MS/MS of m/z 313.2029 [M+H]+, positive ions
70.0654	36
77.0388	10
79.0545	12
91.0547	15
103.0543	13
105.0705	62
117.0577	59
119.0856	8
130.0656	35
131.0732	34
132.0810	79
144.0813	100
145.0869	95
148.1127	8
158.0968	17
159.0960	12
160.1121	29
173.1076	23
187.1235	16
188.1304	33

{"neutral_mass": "312.1950", "candidate_formulas": "C18H24N4O (+2.0 ppm), C8H25FN10S (-3.9 ppm), C14H30ClFN2O2 (-7.6 ppm), C11H29N4O4P (+9.6 ppm); 20 CHNOPSFCl formulas within 10 ppm", "formula": "C18H24N4O", "fragments": "144.0813 C10H10N+; 132.0810 C9H10N+; 105.0705 C8H9+", "smiles": "Cc1cccc(N2CCN(Cc3noc(C4CC4)n3)CC2)c1C", "instrument": "Bruker timsTOF Pro 2", "collision_energy": "60 eV", "ccs": "182.1"}
